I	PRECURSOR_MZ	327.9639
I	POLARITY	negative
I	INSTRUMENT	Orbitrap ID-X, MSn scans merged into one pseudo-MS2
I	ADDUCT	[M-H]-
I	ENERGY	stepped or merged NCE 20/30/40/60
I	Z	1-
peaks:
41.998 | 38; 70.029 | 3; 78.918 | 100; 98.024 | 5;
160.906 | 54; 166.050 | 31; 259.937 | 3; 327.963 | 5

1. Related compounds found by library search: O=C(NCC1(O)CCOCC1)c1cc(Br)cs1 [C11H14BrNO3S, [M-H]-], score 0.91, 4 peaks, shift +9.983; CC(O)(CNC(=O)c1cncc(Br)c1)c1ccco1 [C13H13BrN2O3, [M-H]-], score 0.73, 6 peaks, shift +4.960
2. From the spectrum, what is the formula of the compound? C12H12BrNO3S
3. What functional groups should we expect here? amide; alcohol; furan; thiophene; aryl bromide
4. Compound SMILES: CC(O)(CNC(=O)c1cc(Br)cs1)c1ccco1
